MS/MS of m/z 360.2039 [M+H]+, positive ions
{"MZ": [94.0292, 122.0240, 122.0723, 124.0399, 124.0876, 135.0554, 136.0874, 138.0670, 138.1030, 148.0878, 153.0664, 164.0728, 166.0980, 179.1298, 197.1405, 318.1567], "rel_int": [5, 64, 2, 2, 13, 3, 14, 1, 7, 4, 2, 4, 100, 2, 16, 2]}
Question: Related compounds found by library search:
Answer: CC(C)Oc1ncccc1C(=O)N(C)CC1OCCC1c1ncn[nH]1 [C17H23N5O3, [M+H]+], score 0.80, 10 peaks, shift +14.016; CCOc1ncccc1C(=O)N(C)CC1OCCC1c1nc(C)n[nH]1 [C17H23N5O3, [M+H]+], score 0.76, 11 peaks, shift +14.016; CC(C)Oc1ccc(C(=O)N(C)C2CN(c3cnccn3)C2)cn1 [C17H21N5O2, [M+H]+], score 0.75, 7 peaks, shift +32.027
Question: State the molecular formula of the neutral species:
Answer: C18H25N5O3
Question: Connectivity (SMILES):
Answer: Cc1n[nH]c(C2CCOC2CN(C)C(=O)c2cccnc2OC(C)C)n1
Question: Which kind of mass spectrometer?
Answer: Bruker timsTOF Pro 2
Question: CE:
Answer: 40 eV
Question: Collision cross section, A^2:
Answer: 184.3
